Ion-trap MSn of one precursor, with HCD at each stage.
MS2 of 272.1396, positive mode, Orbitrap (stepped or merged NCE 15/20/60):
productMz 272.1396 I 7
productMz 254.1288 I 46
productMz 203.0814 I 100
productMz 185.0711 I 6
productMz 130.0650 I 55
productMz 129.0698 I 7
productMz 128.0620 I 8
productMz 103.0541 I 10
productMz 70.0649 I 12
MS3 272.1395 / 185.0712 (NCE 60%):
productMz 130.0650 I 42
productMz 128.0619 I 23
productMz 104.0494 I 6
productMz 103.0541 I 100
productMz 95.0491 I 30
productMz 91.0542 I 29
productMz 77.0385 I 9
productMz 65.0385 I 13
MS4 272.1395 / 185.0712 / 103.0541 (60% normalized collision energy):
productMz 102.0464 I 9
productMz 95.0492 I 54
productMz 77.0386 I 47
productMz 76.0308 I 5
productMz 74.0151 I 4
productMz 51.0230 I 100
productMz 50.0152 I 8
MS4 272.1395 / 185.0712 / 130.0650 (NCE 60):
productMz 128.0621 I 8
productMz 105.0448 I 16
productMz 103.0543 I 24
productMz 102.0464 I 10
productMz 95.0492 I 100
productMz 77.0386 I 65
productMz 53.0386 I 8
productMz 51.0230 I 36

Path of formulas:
C15H18N3O2+, minus C4H9NO gives C11H9N2O+, minus C2HNO gives C9H8N+
ADDUCT: [M+H]+
FORMULA: C15H17N3O2
SMILES: Cc1ccc(-c2cc(C(=O)NC3(CO)CC3)[nH]n2)cc1
